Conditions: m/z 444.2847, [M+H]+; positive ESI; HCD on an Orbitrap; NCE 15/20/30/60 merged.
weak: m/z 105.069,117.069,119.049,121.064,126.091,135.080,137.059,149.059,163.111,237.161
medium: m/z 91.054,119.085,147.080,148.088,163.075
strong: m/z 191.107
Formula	C25H37N3O4
Smiles	N1(C(=O)NCc2cc3c(cc2OCC)CC(C)O3)CCC(CC(=O)NC2CCCC2)CC1
